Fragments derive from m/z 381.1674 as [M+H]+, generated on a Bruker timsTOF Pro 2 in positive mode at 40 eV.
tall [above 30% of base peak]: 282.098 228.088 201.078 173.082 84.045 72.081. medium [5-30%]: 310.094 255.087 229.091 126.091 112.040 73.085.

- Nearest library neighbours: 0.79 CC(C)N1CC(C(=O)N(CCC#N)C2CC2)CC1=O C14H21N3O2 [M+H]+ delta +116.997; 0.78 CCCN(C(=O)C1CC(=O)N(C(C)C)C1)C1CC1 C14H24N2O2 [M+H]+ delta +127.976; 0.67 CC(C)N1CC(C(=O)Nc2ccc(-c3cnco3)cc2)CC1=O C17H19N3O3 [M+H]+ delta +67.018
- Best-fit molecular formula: C19H20N6O3
- Main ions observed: 310.094 C15H12N5O3+; 282.098 C14H12N5O2+; 228.088 C11H10N5O+; 126.091 C7H12NO+; 112.040 C5H6NO2+; 84.045 C4H6NO+; 72.081 C4H10N+
- Proposed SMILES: C1(=O)CC(C(=O)Nc2ccc(-n3ncc4c(=O)[nH]cnc43)cc2)CN1CCC
- Name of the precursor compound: 5-oxo-N-(4-{4-oxo-1H,4H,5H-pyrazolo[3,4-d]pyrimidin-1-yl}phenyl)-1-propylpyrrolidine-3-carboxamide
